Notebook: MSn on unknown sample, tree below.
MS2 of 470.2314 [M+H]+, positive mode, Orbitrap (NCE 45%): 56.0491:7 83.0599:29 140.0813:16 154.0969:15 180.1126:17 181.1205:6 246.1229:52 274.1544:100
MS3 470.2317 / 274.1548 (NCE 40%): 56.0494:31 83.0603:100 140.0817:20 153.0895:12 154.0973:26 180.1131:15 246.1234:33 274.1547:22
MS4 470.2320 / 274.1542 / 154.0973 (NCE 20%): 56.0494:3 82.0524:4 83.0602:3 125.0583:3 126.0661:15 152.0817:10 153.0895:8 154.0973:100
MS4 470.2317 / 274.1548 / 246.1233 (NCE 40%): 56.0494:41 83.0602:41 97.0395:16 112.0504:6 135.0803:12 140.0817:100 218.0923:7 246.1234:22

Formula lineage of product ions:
C25H33ClN5O2+, minus C10H13ClN2 gives C15H20N3O2+, minus C8H8O gives C7H12N3O+
C25H33ClN5O2+, minus C10H13ClN2 gives C15H20N3O2+, minus C2H4 gives C13H16N3O2+
{"formula": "C25H32ClN5O2", "smiles": "CCc1nn(CCCN2CCN(c3cccc(Cl)c3)CC2)c(=O)n1CCOc1ccccc1", "name": "nefazodone"}
